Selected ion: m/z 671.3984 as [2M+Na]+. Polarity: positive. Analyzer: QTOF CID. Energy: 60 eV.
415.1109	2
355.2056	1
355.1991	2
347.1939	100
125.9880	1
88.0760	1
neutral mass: 324.2049
formula: C17H28N2O4
fragments: 347.1939 C17H28N2NaO4+
groups: amide; lactam; methoxy; pyrrolidine
name: 1-(2-methoxyethyl)-4-{1-methyl-8-oxa-2-azaspiro[4.5]decane-2-carbonyl}pyrrolidin-2-one
smiles: COCCN1CC(C(=O)N2CCC3(CCOCC3)C2C)CC1=O
